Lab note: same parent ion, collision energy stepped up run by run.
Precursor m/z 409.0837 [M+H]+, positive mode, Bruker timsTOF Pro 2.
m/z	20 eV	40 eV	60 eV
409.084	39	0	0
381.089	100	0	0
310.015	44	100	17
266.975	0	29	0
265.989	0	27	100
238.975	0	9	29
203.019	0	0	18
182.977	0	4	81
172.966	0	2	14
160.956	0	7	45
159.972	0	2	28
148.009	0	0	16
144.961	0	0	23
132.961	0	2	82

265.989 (C11H6Cl2N3O+) becomes the base peak at high energy, while 381.089 (C17H19Cl2N4O2+) holds that role at low energy.
Question: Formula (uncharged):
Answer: C18H18Cl2N4O3
Question: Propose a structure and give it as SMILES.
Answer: CCCC1C(=O)NCCN1C(=O)c1ccc(Oc2cccc(Cl)c2Cl)nn1
Question: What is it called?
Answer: 4-[6-(2,3-dichlorophenoxy)pyridazine-3-carbonyl]-3-propylpiperazin-2-one
